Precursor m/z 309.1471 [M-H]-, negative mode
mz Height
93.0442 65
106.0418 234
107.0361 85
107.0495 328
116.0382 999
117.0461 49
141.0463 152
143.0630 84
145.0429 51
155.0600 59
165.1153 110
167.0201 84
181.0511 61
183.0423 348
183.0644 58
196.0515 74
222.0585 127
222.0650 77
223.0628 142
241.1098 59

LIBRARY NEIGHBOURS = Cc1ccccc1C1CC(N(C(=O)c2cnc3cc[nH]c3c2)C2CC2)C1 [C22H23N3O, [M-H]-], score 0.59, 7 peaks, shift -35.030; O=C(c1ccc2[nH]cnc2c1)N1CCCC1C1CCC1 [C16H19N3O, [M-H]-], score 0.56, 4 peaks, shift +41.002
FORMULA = C16H18N6O
SMILES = CN1CCN(C(=O)c2ccc3[nH]ncc3c2)CC1c1ncc[nH]1
NAME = 5-[3-(1H-imidazol-2-yl)-4-methylpiperazine-1-carbonyl]-1H-indazole
INSTRUMENT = Bruker timsTOF Pro 2
COLLISION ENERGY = 60 eV
CCS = 178.7
